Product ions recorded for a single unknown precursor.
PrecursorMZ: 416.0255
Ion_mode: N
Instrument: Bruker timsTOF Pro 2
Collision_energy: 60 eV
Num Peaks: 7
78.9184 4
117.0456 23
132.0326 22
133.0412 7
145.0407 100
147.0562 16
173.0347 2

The [M-H]- assignment implies a neutral mass of 416.0255 + 1.0073 = 417.0328 Da.
Elemental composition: C18H16BrN3O4, +0.9 ppm, RDBE 12.
Subformula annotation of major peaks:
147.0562 C8H7N2O-, loss of C10H8BrNO3
145.0407 C8H5N2O-, loss of C10H10BrNO3
133.0412 C7H5N2O-, loss of C11H10BrNO3
132.0326 C7H4N2O-, loss of C11H11BrNO3
117.0456 C7H5N2-, loss of C11H10BrNO4
78.9184 Br-, loss of C18H15N3O4; bromide
Here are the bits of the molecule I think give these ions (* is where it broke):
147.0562 *Cn1c(=O)[nH]c2ccccc21
145.0407 *Cn1c(=O)[nH]c2ccccc21
133.0412 *n1c(=O)[nH]c2ccccc21
132.0326 *n1c(=O)[nH]c2ccccc21
This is 3-(4-bromophenyl)-3-[2-(2-oxo-2,3-dihydro-1H-1,3-benzodiazol-1-yl)acetamido]propanoic acid (C18H16BrN3O4): Brc1ccc(C(CC(=O)O)NC(=O)Cn2c(=O)[nH]c3ccccc32)cc1
